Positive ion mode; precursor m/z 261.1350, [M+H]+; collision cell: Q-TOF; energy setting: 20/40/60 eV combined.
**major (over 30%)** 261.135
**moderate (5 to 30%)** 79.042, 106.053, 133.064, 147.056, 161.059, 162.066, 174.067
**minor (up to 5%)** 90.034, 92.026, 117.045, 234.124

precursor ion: C13H17N4O2+
fragments: 162.066 C8H8N3O+, 161.059 C10H9O2+, 79.042 C5H5N+
formula: C13H16N4O2
name: N-propyl-2-[3-(1H-1,2,4-triazol-1-yl)phenoxy]acetamide
smiles: CCCNC(=O)COc1cccc(-n2cncn2)c1
